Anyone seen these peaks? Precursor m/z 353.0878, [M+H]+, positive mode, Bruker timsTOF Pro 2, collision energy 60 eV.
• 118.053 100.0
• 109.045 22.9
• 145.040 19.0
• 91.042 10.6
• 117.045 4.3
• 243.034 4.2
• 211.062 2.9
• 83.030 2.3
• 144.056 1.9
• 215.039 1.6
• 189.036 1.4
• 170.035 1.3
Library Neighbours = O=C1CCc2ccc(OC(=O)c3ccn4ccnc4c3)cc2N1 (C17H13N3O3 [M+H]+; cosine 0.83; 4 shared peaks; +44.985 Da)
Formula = C18H13FN4OS
Fragments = 243.034 C11H7N4OS+; 145.040 C8H5N2O+; 109.045 C7H6F+
Diagnostic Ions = 109.045 = fluorobenzyl
Smiles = O=C(N=c1sccn1Cc1ccccc1F)c1c[nH]c2ncccc12
Name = N-{3-[(2-fluorophenyl)methyl]-2,3-dihydro-1,3-thiazol-2-ylidene}-1H-pyrrolo[2,3-b]pyridine-3-carboxamide
